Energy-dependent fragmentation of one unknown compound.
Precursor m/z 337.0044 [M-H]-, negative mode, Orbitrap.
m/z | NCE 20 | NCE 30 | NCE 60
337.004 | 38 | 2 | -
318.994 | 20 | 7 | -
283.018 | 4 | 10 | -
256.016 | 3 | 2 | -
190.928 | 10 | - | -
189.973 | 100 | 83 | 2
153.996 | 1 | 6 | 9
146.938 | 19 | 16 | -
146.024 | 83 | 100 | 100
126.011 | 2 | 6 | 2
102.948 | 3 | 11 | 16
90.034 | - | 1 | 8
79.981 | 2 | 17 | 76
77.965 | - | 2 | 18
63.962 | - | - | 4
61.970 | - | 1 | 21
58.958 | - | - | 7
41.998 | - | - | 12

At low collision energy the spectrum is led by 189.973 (C6H5ClNO2S-); at high energy, 146.024 (C8H4NO2-) takes over.
Q: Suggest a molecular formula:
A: C14H11ClN2O4S
Q: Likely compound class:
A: Isoindolines
Q: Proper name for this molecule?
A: chlorthalidone
Q: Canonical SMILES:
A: NS(=O)(=O)c1cc(C2(O)NC(=O)c3ccccc32)ccc1Cl
